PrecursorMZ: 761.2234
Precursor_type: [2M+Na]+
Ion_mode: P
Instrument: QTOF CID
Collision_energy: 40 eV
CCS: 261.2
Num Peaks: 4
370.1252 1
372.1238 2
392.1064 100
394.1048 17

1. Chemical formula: C18H24ClNO3S
2. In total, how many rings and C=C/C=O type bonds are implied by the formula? 7
